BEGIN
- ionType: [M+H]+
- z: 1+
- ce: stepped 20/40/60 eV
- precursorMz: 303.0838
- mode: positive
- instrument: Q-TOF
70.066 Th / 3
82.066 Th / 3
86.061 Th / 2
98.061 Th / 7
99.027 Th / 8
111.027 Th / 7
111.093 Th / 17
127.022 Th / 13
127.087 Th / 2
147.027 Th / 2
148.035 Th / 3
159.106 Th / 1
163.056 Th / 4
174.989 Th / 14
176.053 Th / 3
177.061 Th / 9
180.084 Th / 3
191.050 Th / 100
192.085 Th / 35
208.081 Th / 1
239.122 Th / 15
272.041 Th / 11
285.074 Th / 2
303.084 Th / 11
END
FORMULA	C12H18N2O3S2
FRAGMENTS	272.041 C11H14NO3S2+, 191.050 C6H11N2O3S+, 174.989 C6H7O2S2+, 111.093 C6H11N2+, 111.027 C6H7S+, 99.027 C5H7S+, 98.061 C5H8NO+, 82.066 C5H8N+
NEUTRAL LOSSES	CH5N (methylamine) to 272.041
DIAGNOSTIC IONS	70.066 = pyrrolinium (proline/pyrrolidine immonium)
GROUPS	amide; sulfonamide; pyrrolidine; thiophene
SMILES	CNC(=O)C1CCN(S(=O)(=O)c2cc(C)c(C)s2)C1
NAME	1-[(4,5-dimethylthiophen-2-yl)sulfonyl]-N-methylpyrrolidine-3-carboxamide
